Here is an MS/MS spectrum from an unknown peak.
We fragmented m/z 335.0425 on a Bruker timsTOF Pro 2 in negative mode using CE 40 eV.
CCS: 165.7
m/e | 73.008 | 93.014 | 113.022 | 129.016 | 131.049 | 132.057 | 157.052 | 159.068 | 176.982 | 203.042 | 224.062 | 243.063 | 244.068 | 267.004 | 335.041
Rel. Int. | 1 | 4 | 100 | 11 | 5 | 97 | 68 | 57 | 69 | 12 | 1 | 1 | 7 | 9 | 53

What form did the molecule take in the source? [M-H]-. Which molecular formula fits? C14H10F2N4O2S. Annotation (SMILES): O=S(=O)(Nc1cnccc1-n1cccn1)c1ccc(F)c(F)c1.
